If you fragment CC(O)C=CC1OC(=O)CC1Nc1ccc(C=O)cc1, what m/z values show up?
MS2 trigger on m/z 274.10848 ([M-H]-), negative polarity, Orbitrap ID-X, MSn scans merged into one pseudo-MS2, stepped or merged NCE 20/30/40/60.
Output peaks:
120.04538   100.0
230.11765   28.3
160.07672   10.1
91.04268   8.3
186.09211   8.1
119.03766   6.6
133.06583   3.2
90.03487   2.2
274.10702   2.1
